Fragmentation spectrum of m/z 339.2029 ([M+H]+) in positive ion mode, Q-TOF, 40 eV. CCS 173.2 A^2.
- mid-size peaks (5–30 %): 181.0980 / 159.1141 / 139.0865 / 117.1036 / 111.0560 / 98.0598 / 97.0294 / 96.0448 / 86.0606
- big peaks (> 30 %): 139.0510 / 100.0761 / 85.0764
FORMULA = C16H26N4O4
SMILES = N1(C(=O)CCCc2nc(CCC)no2)CCOC(CNC(C)=O)C1
